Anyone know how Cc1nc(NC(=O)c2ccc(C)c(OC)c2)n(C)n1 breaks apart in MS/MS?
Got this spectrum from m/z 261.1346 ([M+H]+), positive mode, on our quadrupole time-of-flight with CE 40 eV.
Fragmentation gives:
>30%: 91.0548 [C7H7+]; 121.0655 [C8H9O+]; 149.0604 [C9H9O2+] | 5-30%: 77.0395 [C6H5+]; 93.0703 [C7H9+]; 106.0420 | <5%: 105.0341 [C7H5O+]; 139.0622 [C5H7N4O+]
CCS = 162.6
